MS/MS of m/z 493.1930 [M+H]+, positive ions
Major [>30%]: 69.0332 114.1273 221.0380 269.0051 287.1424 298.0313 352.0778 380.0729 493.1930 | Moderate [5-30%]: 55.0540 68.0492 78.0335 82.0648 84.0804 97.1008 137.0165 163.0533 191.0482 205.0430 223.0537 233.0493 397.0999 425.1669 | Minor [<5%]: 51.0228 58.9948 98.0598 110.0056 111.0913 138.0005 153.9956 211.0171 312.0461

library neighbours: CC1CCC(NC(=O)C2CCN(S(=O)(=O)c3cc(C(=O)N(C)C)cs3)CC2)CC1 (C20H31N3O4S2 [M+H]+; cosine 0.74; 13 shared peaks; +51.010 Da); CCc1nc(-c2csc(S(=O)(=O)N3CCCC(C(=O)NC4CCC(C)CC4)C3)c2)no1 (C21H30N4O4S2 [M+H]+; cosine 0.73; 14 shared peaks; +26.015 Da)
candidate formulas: C25H33ClN2O4S (+1.6 ppm), C23H32N4O4S2 (-1.6 ppm), C14H31F2N8O5PS (+2.7 ppm), C16H37N4O7PS2 (+3.2 ppm); 168 CHNOPSFCl formulas within 5 ppm
formula: C23H32N4O4S2
fragments: 380.0729 C16H18N3O4S2+, 352.0778 C15H18N3O3S2+, 298.0313 C11H12N3O3S2+, 287.1424 C13H23N2O3S+, 269.0051 C10H9N2O3S2+, 114.1273 C7H16N+, 82.0648 C5H8N+, 69.0332 C4H5O+
groups: amide, sulfonamide, piperidine, thiophene
smiles: Cc1sc(-c2noc(C3CC3)n2)cc1S(=O)(=O)N1CCC(C(=O)NC2CCC(C)CC2)CC1
instrument: Orbitrap ID-X
collision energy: merged NCE 20/30/60
